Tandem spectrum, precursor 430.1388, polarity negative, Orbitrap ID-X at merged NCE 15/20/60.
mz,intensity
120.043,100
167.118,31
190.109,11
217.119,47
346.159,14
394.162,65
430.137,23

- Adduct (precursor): [M+Cl]-
- Deduce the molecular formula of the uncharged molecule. C19H21N7O3
- Functional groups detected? urea, benzene ring, piperazine
- Proposed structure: Cc1nnc2cc(N3CCN(C(=O)Nc4ccc5c(c4)OCCO5)CC3)cnn12
- Compound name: N-(2,3-DIHYDRO-1,4-BENZODIOXIN-6-YL)-4-{3-METHYL-[1,2,4]TRIAZOLO[4,3-B]PYRIDAZIN-7-YL}PIPERAZINE-1-CARBOXAMIDE
